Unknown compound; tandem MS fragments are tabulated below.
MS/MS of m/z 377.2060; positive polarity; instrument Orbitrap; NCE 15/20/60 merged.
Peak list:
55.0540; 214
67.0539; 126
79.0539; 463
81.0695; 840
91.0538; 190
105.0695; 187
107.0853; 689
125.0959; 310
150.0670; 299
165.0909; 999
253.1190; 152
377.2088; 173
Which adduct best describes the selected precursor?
[M+H]+
Neutral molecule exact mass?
376.1998
For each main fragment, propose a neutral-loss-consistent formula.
165.0909 C10H13O2+, 125.0959 C8H13O+, 107.0853 C8H11+, 81.0695 C6H9+, 79.0539 C6H7+
Composition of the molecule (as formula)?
C20H28N2O5
IHD?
8
Q: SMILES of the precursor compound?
COc1ccc(CCNC(=O)C(=O)NC2CC3(COC(C)C3)C2)cc1OC
